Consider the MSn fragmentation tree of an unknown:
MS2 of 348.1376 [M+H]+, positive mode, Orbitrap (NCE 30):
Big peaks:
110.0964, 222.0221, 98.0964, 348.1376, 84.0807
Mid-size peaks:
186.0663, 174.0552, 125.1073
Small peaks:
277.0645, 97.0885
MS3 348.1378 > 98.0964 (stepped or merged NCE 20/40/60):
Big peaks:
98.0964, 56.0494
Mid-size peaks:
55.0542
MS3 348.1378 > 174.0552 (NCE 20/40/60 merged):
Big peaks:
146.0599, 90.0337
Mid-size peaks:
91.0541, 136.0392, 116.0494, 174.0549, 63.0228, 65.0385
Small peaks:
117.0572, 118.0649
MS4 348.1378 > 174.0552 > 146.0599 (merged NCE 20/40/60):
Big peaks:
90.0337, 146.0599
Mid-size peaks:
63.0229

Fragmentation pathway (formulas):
C17H22N3O3S+ -(C11H10N2O3S)-> C6H12N+
Formula	C17H21N3O3S
Smiles	Cc1nc(-c2ccc(S(=O)(=O)N3CC(N4CCCC4)C3)cc2)co1
